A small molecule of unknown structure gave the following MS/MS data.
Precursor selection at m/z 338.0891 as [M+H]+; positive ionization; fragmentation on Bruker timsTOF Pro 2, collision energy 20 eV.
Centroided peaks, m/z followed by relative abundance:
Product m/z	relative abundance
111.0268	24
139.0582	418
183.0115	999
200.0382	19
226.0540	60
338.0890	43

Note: [M+H]+ assumed; M = 338.0891 - 1.0073 = 337.0818 Da.
Elemental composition C16H19NO3S2 (+3.5 ppm, RDBE 8), picked from 80 formulas within 10 ppm.
The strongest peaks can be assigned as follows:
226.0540 C10H12NO3S+, loss of C6H8S
183.0115 C8H7O3S+, loss of C8H13NS
139.0582 C8H11S+, loss of C8H9NO3S
Result: 2-methanesulfonyl-N-[1-(5-methylthiophen-2-yl)propan-2-yl]benzamide | C16H19NO3S2 | Cc1ccc(CC(C)NC(=O)c2ccccc2S(C)(=O)=O)s1
